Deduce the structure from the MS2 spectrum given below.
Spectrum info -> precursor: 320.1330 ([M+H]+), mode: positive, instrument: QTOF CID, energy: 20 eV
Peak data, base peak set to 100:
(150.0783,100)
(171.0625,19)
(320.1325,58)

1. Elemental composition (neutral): C15H15F2N5O
2. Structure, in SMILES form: CC(Nc1ncnc2nn(C)cc12)c1ccc(OC(F)F)cc1
3. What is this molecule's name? N-{1-[4-(difluoromethoxy)phenyl]ethyl}-2-methyl-2H-pyrazolo[3,4-d]pyrimidin-4-amine
